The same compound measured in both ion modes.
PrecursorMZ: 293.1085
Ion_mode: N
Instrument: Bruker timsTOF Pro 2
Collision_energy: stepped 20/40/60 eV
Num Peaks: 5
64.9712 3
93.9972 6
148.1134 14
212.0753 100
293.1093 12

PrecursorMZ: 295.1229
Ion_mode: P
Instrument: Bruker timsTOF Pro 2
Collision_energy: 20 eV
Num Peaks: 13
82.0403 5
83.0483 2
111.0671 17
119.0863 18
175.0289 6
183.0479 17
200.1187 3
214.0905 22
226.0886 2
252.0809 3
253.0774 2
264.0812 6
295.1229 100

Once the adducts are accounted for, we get 294.1158 from 293.1085 as [M-H]-; 294.1156 from 295.1229 as [M+H]+.
{"formula": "C13H18N4O2S", "fragments": "from the [M-H]- precursor, 212.0753 C10H14NO2S-; 93.9972 CH4NO2S-; 64.9712 HO2S-", "smiles": "CC(C)c1cccc(S(=O)(=O)N(C)Cc2nnc[nH]2)c1"}
